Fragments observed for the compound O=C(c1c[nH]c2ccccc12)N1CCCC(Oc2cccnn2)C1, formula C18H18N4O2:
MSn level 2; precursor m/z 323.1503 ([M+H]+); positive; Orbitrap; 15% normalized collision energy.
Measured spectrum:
'84.0803': 100 [C5H10N+]
'144.0441': 9 [C9H6NO+]
'180.1127': 2 [C9H14N3O+]
'227.1177': 97 [C14H15N2O+]
'323.1505': 2 [C18H19N4O2+]
